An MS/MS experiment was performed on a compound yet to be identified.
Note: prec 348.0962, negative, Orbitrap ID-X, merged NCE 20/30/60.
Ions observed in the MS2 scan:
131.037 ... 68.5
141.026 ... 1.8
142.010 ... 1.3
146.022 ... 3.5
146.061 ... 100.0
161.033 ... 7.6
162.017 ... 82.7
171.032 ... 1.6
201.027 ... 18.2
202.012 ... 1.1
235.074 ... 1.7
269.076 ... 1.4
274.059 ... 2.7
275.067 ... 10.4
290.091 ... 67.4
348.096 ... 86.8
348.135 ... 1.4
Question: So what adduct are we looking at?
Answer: [M-H]-
Question: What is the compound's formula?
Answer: C17H14F3N3O2
Question: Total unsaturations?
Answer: 11
Question: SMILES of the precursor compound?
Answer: Cn1ccc2c(OCC(=O)Nc3ccc(C(F)(F)F)nc3)cccc21
Question: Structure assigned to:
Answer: EiM08-38345
